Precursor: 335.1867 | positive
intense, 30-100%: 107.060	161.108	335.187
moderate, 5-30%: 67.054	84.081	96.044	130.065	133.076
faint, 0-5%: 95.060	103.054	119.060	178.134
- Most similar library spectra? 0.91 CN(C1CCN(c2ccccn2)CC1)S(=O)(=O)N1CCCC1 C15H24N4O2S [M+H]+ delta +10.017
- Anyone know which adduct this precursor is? [M+H]+
- Which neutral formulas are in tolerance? C20H22N4O (+0.2 ppm), C16H27FO6 (+0.8 ppm), C14H27ClF4N2 (-1.4 ppm), C20H30S2 (+1.6 ppm); 17 CHNOPSFCl formulas within 5 ppm
- What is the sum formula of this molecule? C20H22N4O
- Annotated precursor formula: C20H23N4O+
- Main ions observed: 161.108 C10H13N2+, 133.076 C8H9N2+, 130.065 C9H8N+, 107.060 C6H7N2+, 67.054 C5H7+
- Neutral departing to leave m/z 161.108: C10H10N2O
- Structure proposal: N#Cc1ccc(CCC(=O)NCC2CCCN2c2ccccn2)cc1
- Compound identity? 3-(4-cyanophenyl)-N-((1-(pyridin-2-yl)pyrrolidin-2-yl)methyl)propanamide
- MS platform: Orbitrap ID-X
- CE: merged NCE 20/45/60
